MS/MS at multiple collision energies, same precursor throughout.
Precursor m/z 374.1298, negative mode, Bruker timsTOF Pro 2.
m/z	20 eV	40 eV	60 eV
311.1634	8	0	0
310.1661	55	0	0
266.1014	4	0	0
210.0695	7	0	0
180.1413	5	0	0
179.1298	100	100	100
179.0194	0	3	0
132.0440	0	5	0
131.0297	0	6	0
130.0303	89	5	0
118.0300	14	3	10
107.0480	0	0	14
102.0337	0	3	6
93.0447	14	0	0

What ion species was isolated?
[M-H]-
Fragment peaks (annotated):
179.1298 C9H15N4-; 130.0303 C8H4NO-; 118.0300 C7H4NO-; 93.0447 C5H5N2-
Anyone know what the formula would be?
C17H21N5O3S
SMILES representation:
CCN1CCN(S(=O)(=O)Cc2noc3ccccc23)CC1c1ncc[nH]1
Known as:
3-({[4-ethyl-3-(1H-imidazol-2-yl)piperazin-1-yl]sulfonyl}methyl)-1,2-benzoxazole
